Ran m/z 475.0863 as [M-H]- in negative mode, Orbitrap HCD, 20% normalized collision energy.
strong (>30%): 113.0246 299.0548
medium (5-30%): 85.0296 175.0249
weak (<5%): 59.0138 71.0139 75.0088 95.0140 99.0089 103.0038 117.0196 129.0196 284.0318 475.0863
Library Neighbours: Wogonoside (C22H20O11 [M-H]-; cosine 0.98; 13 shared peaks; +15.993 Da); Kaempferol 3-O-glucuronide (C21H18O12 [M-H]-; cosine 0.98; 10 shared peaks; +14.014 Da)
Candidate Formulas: C17H27Cl2FN2O6S (-3.2 ppm), C22H20O12 (-4.0 ppm), C27H21FO3S2 (+4.1 ppm), C25H23Cl2FO4 (-4.6 ppm), C13H22F2N6O7S2 (-5.0 ppm); 234 CHNOPSFCl formulas within 5 ppm
Formula: C22H20O12
Diagnostic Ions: 175.0249 = glucuronate minus water, 113.0246 = hexuronic-acid or hexose ring fragment, 59.0138 = acetate or sugar cross-ring ion
Class: Flavonoids / Flavonoid glycosides
Smiles: c1c(-c2ccccc2O)oc2cc(OC3OC(C(=O)O)C(O)C(O)C3O)c(OC)c(O)c2c1=O
